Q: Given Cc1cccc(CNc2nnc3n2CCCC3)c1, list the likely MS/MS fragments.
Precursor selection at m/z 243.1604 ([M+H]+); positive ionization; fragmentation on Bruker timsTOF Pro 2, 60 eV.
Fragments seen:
77.039 [100] "C6H5+", 79.054 [52] "C6H7+"
103.054 [39] "C8H7+", 105.070 [74] "C8H9+"
137.083 [2] "C6H9N4+"
